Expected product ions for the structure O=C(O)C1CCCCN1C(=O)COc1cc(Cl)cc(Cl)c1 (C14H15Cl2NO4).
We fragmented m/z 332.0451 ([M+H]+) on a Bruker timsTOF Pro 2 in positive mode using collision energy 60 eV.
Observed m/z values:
84.0810; 51 = C5H10N+ | 96.0816; 11 = C6H10N+ | 108.9844; 36 = C6H2Cl+ | 110.9998; 58 = C6H4Cl+ | 114.0921; 8 = C6H12NO+ | 144.9611; 100 = C6H3Cl2+ | 172.9666; 16
CCS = 178.1
